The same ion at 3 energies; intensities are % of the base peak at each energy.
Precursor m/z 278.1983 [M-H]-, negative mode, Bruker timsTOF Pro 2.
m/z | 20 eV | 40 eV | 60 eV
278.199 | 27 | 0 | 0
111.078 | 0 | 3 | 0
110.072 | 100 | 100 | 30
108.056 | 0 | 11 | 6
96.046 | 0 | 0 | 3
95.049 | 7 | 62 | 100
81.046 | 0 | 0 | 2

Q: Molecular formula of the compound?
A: C14H25N5O
Q: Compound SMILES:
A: CCC(CNC(=O)Nc1cc(C)nn1C)N1CCCC1
